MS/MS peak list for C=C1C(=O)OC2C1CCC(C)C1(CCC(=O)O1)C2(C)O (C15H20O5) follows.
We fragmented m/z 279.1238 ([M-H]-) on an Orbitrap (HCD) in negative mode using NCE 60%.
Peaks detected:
119.0862   177, 95.0499   105, 83.0499   183, 69.0345   91, 59.0135   386, 57.0342   1000, 41.0029   211
